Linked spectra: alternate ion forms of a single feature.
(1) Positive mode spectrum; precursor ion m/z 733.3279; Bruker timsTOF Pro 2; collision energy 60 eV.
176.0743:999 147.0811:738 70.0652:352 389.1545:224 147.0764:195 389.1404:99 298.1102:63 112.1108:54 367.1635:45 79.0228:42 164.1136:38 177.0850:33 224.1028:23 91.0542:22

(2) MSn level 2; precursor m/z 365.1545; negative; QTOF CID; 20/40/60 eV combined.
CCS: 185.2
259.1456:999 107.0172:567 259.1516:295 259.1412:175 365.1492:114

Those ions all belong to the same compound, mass 366.1603 from 733.3279 as [2M+H]+, 366.1618 from 365.1545 as [M-H]-.
Chemical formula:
C18H26N2O4S
Main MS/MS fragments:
from the [M-H]- precursor, 259.1456 C15H19N2O2-; 107.0172 C3H7O2S-
Structure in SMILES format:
CCCS(=O)(=O)N1CCCC1C(=O)NCCc1ccc2c(c1)CCO2
